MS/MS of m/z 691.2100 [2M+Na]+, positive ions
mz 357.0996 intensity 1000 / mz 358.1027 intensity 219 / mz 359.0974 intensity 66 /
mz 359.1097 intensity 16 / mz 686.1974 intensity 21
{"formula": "C15H18N4O3S", "instrument": "Bruker timsTOF Pro 2", "collision_energy": "20 eV", "ccs": "240.1"}
